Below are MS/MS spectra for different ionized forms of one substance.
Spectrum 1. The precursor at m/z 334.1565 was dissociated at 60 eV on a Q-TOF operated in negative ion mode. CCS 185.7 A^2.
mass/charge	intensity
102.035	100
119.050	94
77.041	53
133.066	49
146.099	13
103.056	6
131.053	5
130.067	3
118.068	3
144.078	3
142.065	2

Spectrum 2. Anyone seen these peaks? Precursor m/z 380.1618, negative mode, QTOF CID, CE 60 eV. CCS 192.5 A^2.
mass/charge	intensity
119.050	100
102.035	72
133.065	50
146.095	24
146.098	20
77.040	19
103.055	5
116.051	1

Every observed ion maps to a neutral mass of 335.1638 from 334.1565 as [M-H]-; 335.1636 from 380.1618 as [M+HCOO]-.
Q: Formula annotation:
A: C20H21N3O2
Q: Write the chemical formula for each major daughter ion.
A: from the [M-H]- precursor, 146.099 C10H12N-; 133.066 C9H9O-; 119.050 C8H7O-; 102.035 C7H4N-; 77.041 C6H5-
Q: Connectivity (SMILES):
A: CC1(c2ccccc2)CN(C(=O)NCc2cccc(C#N)c2)CCO1
